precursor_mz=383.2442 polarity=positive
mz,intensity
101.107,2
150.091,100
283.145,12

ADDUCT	[M+H]+
FORMULA	C22H30N4O2
SMILES	COc1ccc(C(CNC(=O)Nc2cccc(C)c2)N2CCN(C)CC2)cc1
INSTRUMENT	Orbitrap ID-X
COLLISION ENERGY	NCE 30%
